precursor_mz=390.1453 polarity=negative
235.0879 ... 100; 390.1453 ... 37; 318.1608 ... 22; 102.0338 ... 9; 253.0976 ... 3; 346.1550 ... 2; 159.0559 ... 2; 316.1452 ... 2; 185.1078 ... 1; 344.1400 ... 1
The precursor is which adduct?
[M-H]-
Molecule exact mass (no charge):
391.1532
Formulas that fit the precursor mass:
C13H31FN3O3PS2 (-0.7 ppm), C22H21N3O4 (-1.6 ppm), C16H26ClF4NO3 (-3.0 ppm), C12H30N3O7PS (-4.2 ppm); 109 CHNOPSFCl formulas within 10 ppm
Suggest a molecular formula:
C22H21N3O4
What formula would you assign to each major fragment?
318.1608 C20H20N3O-, 235.0879 C15H11N2O-, 102.0338 C7H4N-
Top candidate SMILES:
Cc1ccc(-c2nnc(-c3ccc(C(=O)N4CCCCC4C(=O)O)cc3)o2)cc1
Name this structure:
(2R)-1-{4-[5-(4-methylphenyl)-1,3,4-oxadiazol-2-yl]benzoyl}piperidine-2-carboxylic acid
Instrument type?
Bruker timsTOF Pro 2
CE:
stepped 20/40/60 eV
CCS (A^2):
226.0
